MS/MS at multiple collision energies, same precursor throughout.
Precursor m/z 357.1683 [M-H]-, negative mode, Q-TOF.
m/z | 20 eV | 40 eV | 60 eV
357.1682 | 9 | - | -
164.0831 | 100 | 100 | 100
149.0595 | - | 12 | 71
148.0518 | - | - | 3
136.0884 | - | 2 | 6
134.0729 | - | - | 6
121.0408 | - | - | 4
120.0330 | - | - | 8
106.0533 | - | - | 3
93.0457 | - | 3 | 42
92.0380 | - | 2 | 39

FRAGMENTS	164.0831 C8H10N3O-, 93.0457 C5H5N2-, 92.0380 C5H4N2-
FORMULA	C17H22N6O3
SMILES	n1oc(C2CCCN(C(=O)Nc3ccnc(C(=O)N(C)C)c3)C2)nc1C
